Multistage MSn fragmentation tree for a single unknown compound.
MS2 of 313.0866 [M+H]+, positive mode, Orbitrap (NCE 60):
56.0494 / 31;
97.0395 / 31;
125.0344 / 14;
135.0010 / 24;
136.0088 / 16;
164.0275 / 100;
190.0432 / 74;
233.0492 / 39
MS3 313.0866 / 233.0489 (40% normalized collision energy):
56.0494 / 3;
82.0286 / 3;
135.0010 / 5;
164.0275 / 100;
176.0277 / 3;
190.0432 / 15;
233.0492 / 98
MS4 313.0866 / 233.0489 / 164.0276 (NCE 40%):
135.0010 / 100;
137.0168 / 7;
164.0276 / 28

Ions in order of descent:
C14H13N6OS+, minus C4H4N2 gives C10H9N4OS+, minus C3H3NO gives C7H6N3S+
1. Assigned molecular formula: C14H12N6OS
2. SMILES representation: O=C(NC1CN(c2ncnc3ccsc23)C1)c1cnccn1
